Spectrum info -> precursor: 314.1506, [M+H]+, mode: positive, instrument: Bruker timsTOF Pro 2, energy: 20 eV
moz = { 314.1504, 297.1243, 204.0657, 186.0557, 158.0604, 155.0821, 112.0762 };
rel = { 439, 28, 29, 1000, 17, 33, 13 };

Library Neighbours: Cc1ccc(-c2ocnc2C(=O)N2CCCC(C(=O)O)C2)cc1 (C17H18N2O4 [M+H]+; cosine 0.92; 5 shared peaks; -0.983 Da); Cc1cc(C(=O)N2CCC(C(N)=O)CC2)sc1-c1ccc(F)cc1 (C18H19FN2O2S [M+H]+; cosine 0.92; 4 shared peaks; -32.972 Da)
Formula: C17H19N3O3
Name: (3S,4S)-4-methyl-1-(2-methyl-5-phenyl-1,3-oxazole-4-carbonyl)pyrrolidine-3-carboxamide
Smiles: Cc1nc(C(=O)N2CC(C)C(C(N)=O)C2)c(-c2ccccc2)o1
